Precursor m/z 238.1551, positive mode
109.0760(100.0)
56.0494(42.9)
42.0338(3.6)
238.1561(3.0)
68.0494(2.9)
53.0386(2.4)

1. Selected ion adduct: [M+H]+
2. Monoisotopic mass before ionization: 237.1477
3. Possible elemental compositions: C12H19N3O2 (+0.4 ppm), C7H20ClN7 (+4.0 ppm), C9H20FN3O3 (-4.4 ppm)
4. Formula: C12H19N3O2
5. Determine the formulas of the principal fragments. 109.0760 C6H9N2+, 56.0494 C3H6N+, 42.0338 C2H4N+
6. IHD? 5
7. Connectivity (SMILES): OC(=O)C1CCCN(Cc2cnn(C)c2C)C1
8. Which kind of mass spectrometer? Orbitrap ID-X, MSn scans merged into one pseudo-MS2
9. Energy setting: merged NCE 15/20/40/60
